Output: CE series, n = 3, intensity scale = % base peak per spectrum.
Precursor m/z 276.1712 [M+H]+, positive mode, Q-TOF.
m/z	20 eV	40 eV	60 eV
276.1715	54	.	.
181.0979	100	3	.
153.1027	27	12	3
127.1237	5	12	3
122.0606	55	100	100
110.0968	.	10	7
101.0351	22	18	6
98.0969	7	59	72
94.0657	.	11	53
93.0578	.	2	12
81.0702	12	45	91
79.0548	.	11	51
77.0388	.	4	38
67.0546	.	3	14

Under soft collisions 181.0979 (C9H13N2O2+) leads; under hard collisions 122.0606 (C7H8NO+) leads.
formula: C15H21N3O2
smiles: Cc1cc(C)c(C(=O)N2CC(=O)NC3CCCCC32)[nH]1
